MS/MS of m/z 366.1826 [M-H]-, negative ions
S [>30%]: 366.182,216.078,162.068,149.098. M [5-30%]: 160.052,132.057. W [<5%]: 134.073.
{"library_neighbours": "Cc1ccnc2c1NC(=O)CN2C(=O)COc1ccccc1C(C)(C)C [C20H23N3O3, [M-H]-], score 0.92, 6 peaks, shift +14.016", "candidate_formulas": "C21H25N3O3 (+0.8 ppm), C18H29ClF3NO (+2.4 ppm), C9H25F4N9S (+2.5 ppm), C14H30N3O6P (+7.2 ppm); 47 CHNOPSFCl formulas within 10 ppm", "formula": "C21H25N3O3", "precursor_ion": "C21H24N3O3-", "fragments": "216.078 C11H10N3O2-, 162.068 C8H8N3O-, 160.052 C8H6N3O-, 149.098 C10H13O-, 132.057 C7H6N3-", "smiles": "Cc1ccc(C(C)C)c(OC(C)C(=O)N2CC(=O)Nc3c(C)ccnc32)c1", "instrument": "Bruker timsTOF Pro 2", "collision_energy": "20/40/60 eV combined", "ccs": "191.9"}
